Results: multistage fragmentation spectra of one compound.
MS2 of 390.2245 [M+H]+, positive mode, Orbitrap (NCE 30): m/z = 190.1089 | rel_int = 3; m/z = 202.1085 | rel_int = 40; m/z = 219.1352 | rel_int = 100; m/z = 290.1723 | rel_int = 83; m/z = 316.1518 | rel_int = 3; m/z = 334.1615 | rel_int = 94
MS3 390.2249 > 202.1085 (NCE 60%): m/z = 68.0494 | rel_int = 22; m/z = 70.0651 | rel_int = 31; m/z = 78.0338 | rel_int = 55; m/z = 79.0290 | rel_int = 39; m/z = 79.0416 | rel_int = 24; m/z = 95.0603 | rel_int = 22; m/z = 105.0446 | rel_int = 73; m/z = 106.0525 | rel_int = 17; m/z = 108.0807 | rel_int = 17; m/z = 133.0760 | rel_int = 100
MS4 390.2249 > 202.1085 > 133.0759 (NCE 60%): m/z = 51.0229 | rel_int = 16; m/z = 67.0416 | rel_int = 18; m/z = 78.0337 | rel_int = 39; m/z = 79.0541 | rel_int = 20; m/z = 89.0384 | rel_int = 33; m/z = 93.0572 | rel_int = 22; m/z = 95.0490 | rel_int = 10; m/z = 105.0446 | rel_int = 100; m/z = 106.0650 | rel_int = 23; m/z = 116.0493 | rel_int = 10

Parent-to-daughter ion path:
C18H28N7O3+ -(C8H16N2O3)-> C10H12N5+
Deduce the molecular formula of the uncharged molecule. C18H27N7O3
Putative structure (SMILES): CC(NC(=O)OC(C)(C)C)C(=O)NCc1nnc2ccc(N3CCCC3)nn12
